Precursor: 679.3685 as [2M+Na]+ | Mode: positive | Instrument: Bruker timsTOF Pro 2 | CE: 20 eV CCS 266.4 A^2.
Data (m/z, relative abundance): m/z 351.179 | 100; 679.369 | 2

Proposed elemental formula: C18H24N4O2. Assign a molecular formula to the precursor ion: C36H48N8NaO4+. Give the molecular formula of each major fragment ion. 351.179 C18H24N4NaO2+.
